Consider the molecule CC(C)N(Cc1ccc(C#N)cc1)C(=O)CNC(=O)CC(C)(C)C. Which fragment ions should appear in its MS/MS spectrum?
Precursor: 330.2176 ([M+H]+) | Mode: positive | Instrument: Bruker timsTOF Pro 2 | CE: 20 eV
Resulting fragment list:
peak 175.1236 I=1000, peak 156.1026 I=691, peak 232.1451 I=634, peak 328.2026 I=465, peak 128.1076 I=278,
peak 168.1137 I=273, peak 99.0807 I=257, peak 330.2161 I=60, peak 116.0499 I=54, peak 133.0768 I=35,
peak 312.2073 I=33
CCS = 186.4
